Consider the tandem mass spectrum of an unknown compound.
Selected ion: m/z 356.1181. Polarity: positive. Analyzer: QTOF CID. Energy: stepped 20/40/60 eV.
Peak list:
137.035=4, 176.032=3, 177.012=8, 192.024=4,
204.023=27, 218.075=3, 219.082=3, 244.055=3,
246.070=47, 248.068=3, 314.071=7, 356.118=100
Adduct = [M+H]+
Neutral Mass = 355.1103
Precursor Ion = C17H18N5O2S+
Fragments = 314.071 C14H12N5O2S+, 246.070 C12H12N3OS+, 204.023 C9H6N3OS+, 177.012 C8H5N2OS+, 137.035 C6H5N2O2+
Formula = C17H17N5O2S
Rdbe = 12
Groups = amide, aniline nitrogen, benzene ring, pyrrolidine, thiazole
Smiles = Cn1nc(C(=O)Nc2ccc3nc(N4CCCC4)sc3c2)ccc1=O
